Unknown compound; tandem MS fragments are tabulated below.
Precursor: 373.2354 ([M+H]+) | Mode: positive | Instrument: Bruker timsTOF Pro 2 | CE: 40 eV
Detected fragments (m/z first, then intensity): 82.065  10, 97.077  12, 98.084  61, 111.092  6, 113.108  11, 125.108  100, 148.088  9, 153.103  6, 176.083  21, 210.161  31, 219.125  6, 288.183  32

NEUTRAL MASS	372.2274
FRAGMENTS	288.183 C15H22N5O+, 210.161 C11H20N3O+, 176.083 C9H10N3O+, 125.108 C7H13N2+, 98.084 C5H10N2+
FORMULA	C19H28N6O2
GROUPS	amide, tertiary amine, piperazine, pyrazole
SMILES	n1cc(-c2cc(CN3CCN(C(C)C(=O)NC4CC4)CC3)on2)c(C)n1C
NAME	N-cyclopropyl-2-(4-{[3-(1,5-dimethyl-1H-pyrazol-4-yl)-1,2-oxazol-5-yl]methyl}piperazin-1-yl)propanamide
